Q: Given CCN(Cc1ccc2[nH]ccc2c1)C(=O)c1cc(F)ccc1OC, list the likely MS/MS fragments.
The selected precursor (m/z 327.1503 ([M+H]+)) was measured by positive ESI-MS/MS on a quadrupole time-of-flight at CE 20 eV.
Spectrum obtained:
abundant (above 30% of base peak): 130.0658
less abundant (5-30%): 153.0350, 198.0933
CCS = 175.9
